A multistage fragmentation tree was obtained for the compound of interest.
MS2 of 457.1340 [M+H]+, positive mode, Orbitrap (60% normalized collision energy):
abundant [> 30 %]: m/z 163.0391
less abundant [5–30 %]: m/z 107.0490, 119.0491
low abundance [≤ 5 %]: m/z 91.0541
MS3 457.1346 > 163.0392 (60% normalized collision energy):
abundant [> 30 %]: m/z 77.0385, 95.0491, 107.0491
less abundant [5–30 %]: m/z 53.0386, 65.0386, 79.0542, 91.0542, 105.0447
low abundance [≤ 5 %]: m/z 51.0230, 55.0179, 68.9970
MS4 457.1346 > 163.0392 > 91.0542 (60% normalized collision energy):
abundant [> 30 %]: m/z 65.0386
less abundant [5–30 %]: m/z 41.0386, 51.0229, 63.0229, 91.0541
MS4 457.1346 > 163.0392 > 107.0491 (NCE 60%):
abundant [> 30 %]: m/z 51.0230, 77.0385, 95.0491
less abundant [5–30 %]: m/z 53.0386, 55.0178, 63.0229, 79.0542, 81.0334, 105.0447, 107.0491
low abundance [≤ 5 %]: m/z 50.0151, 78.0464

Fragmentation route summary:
C20H25O12+ -(C11H18O9)-> C9H7O3+ -(C2O2)-> C7H7O+
FORMULA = C20H24O12
SMILES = C1(O)C(COC2OCC(O)(CO)C2O)OC(Oc2ccc3ccc(=O)oc3c2)C(O)C1O
NAME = apiosylskimmin
